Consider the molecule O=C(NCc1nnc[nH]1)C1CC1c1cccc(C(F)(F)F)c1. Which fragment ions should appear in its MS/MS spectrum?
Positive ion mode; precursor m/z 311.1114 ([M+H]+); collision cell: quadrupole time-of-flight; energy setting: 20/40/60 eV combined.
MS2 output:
faint [below 5%]: 175.0360, 183.0427 [C10H6F3+], 291.1053 [C14H13F2N4O+]
moderate [5-30%]: 82.0404 [C3H4N3+], 115.0548 [C9H7+], 116.0624, 127.0548, 145.0487, 159.0422 [C8H6F3+], 164.0443, 185.0579 [C10H8F3+], 223.0489, 293.1014 [C14H12F3N4+]
intense [above 30% of base peak]: 99.0668 [C3H7N4+], 144.0576, 165.0516, 193.0468 [C11H7F2O+], 195.0425 [C11H6F3+], 213.0529 [C11H8F3O+], 311.1122 [C14H14F3N4O+]
